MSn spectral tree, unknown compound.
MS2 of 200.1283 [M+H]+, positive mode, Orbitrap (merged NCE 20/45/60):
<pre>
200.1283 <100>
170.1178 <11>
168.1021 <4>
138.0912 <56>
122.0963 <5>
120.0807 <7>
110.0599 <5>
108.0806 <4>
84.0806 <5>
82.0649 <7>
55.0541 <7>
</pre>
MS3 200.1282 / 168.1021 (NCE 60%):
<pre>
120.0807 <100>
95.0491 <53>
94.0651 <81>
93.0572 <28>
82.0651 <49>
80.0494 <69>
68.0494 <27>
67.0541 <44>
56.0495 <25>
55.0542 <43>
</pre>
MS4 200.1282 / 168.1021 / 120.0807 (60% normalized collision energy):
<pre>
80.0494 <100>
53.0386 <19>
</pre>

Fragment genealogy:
C10H18NO3+, minus CH4O gives C9H14NO2+, minus CH4O2 gives C8H10N+
Composition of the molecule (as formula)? C10H17NO3
Compound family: Organoheterocyclic compounds > Quinuclidines > Quinuclidones
Compound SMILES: COCC1(CO)C(=O)C2CCN1CC2
